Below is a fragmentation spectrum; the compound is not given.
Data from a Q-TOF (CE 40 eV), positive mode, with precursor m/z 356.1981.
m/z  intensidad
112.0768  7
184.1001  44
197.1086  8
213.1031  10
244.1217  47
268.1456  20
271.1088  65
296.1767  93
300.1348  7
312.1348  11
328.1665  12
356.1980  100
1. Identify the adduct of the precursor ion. [M+H]+
2. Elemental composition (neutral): C20H25N3O3
3. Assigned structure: CCN(C(=O)c1ccc(-n2nc(C)c(CCC(=O)O)c2C)cc1)C1CC1
